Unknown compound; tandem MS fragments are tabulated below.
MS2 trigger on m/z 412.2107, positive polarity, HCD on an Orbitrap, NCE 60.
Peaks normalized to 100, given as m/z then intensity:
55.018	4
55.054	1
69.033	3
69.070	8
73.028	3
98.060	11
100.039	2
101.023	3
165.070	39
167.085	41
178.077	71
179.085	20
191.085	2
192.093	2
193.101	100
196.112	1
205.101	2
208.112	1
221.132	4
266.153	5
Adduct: [M+H]+
Precursor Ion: C24H30NO5+
Fragments: 266.153 C18H20NO+, 193.101 C15H13+, 179.085 C14H11+, 178.077 C14H10+, 167.085 C13H11+, 165.070 C13H9+, 98.060 C5H8NO+, 69.070 C5H9+
Formula: C24H29NO5
Rdbe: 11
Smiles: c1cc(-c2ccccc2)ccc1CC(CC(C)C(=O)OCC)NC(=O)CCC(=O)O
Name: Sacubitril
